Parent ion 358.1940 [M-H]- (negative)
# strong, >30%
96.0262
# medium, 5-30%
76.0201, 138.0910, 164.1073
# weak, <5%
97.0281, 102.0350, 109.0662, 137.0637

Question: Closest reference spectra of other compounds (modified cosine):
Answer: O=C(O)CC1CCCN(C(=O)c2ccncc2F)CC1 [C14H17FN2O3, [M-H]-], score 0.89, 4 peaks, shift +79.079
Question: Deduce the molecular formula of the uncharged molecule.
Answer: C20H26FN3O2
Question: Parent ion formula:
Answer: C20H25FN3O2-
Question: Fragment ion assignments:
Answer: 164.1073 C10H14NO-, 138.0910 C8H12NO-, 96.0262 C5H3FN-
Question: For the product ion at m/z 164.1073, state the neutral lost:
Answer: C10H11FN2O
Question: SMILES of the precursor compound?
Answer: CC1CC(NC(=O)C23CCCCC2C3)CCN1C(=O)c1ccncc1F
Question: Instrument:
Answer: Bruker timsTOF Pro 2
Question: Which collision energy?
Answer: 60 eV
Question: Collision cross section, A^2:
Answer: 192.2
